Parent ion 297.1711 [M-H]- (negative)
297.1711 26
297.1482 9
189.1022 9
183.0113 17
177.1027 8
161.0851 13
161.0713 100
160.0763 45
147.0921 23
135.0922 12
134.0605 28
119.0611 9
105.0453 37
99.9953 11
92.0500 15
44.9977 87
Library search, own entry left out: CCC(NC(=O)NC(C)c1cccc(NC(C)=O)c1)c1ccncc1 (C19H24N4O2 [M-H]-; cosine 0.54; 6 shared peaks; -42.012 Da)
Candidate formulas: C12H22F4N4 (+1.1 ppm), C17H30S2 (-1.7 ppm), C10H19FN10 (+1.9 ppm), C17H22N4O (-3.3 ppm), C11H27ClN4O3 (+4.1 ppm); 11 CHNOPSFCl formulas within 5 ppm
Elemental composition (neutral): C17H22N4O
Q: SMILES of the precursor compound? CC(=O)Nc1cccc(C(C)NCc2cnc3n2CCC3)c1
Instrument: Orbitrap ID-X
Which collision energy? NCE 45
